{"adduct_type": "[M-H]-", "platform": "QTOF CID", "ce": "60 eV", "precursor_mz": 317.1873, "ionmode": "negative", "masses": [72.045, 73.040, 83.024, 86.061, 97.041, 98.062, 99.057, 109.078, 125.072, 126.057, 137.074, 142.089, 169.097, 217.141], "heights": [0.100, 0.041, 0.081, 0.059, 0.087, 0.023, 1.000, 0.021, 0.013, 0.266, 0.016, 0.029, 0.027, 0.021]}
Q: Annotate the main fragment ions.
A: 126.057 C6H8NO2-; 99.057 C4H7N2O-; 97.041 C4H5N2O-; 83.024 C3H3N2O-; 72.045 C3H6NO-
Q: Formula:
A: C18H26N2O3
Q: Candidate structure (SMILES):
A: Cc1ccccc1C1CC(NC(=O)C(CO)NC(=O)C(C)C)C1
